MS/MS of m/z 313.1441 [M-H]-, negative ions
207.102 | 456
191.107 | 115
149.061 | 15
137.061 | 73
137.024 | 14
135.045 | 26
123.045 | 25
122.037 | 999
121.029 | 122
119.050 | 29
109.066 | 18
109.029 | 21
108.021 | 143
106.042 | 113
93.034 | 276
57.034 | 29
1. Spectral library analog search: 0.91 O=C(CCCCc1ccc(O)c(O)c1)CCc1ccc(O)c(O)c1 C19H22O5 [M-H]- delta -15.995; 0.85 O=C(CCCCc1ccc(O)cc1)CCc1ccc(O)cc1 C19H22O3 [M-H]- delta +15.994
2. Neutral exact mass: 314.1518
3. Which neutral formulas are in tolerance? C17H24F2OS (-0.7 ppm), C19H22O4 (-1.4 ppm), C13H28Cl2N2O2 (-4.5 ppm); 18 CHNOPSFCl formulas within 5 ppm
4. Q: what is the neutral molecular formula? C19H22O4
5. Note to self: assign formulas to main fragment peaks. 207.102 C12H15O3-, 122.037 C7H6O2-, 121.029 C7H5O2-, 108.021 C6H4O2-, 93.034 C6H5O-
6. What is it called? 1-(3,4-dihydroxyphenyl)-7-(4-hydroxyphenyl)heptan-3-one
7. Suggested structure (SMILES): O=C(CCCCc1ccc(O)cc1)CCc1ccc(O)c(O)c1
8. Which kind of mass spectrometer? Orbitrap ID-X
9. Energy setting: NCE 60
